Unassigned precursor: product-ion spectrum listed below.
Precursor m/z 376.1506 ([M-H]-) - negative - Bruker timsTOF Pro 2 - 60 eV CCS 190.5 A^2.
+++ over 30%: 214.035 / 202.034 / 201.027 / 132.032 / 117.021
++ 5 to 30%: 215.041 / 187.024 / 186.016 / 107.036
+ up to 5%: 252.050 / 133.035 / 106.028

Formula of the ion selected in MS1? C17H17F3N7-
For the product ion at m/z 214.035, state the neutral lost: C10H14N2
What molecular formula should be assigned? C17H18F3N7
Double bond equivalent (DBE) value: 11
Present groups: aniline nitrogen, pyridine, piperidine, imidazole, pyrimidine, trifluoromethyl
Compound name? N-{[1-(pyridin-4-yl)piperidin-4-yl]methyl}-2-(trifluoromethyl)-9H-purin-6-amine
Predicted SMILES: FC(F)(F)c1nc(NCC2CCN(c3ccncc3)CC2)c2nc[nH]c2n1
